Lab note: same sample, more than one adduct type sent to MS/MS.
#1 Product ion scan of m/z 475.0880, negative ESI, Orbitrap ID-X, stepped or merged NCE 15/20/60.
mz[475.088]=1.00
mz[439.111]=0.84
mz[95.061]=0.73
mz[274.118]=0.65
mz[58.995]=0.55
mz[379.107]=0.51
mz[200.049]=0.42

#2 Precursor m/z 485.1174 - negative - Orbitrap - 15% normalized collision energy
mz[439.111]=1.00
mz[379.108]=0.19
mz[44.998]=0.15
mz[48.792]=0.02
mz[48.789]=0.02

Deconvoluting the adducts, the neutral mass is 440.1186 from 475.0880 as [M+Cl]-; 440.1192 from 485.1174 as [M+HCOO]-.
Determine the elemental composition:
C18H24N4O5S2
Key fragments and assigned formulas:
from the [M+HCOO]- precursor, 439.111 C18H23N4O5S2-; 379.108 C16H19N4O5S-
Structure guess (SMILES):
CCn1cc(C(=O)Nc2cc(OC)cc(OC)c2)c(S(=O)(=O)N2CCSCC2)n1
State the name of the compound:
N-(3,5-DIMETHOXYPHENYL)-1-ETHYL-3-(THIOMORPHOLINE-4-SULFONYL)-1H-PYRAZOLE-4-CARBOXAMIDE
